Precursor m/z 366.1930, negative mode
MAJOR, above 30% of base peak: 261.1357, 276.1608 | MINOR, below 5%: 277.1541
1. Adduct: [M+HCOO]-
2. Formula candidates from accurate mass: C19H23N5 (-1.7 ppm), C18H27NO4 (+2.5 ppm), C16H24FN5O (-5.3 ppm), C18H28ClN3 (-7.4 ppm); 15 CHNOPSFCl formulas within 10 ppm
3. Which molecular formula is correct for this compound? C18H27NO4
4. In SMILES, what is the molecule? c1cc(OC)c(OCCO)cc1C(=O)NC1CCCCCCC1
5. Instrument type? Bruker timsTOF Pro 2
6. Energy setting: 40 eV
7. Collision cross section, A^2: 192.9
